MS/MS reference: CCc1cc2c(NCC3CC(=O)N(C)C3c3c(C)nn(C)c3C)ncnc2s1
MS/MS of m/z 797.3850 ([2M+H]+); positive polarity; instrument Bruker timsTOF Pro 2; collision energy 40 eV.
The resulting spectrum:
pk 399.197 100 C20H27N6OS+; pk 289.112 61 C14H17N4OS+; pk 220.145 7 C12H18N3O+; pk 208.145 18 C11H18N3O+; pk 192.058 6 C9H10N3S+; pk 110.061 34 C6H8NO+
